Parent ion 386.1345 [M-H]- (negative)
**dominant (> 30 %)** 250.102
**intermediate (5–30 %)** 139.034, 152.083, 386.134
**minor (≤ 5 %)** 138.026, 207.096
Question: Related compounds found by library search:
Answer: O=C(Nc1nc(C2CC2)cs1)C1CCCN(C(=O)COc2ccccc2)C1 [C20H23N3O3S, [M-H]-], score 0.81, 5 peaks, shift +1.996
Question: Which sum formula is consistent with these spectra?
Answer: C20H22FN3O2S
Question: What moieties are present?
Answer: amide; benzene ring; piperidine; thiazole; aryl fluoride
Question: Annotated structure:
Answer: c1cc(CC(=O)N2CCCC(C(=O)Nc3nc(C4CC4)cs3)C2)ccc1F
Question: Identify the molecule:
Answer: N-(4-cyclopropyl-1,3-thiazol-2-yl)-1-[2-(4-fluorophenyl)acetyl]piperidine-3-carboxamide
Question: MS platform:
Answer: Bruker timsTOF Pro 2
Question: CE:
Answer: stepped 20/40/60 eV
Question: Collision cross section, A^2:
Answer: 193.2
